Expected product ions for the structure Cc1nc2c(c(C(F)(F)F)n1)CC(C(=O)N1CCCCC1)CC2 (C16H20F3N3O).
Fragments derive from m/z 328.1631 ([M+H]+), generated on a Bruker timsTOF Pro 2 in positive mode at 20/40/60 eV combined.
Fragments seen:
#ProductMz;rel_int
328.165;100
215.080;55
213.064;8
195.074;6
200.056;5
86.097;5
308.158;5
154.047;4
112.076;4
174.053;3
Collision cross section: 173.4
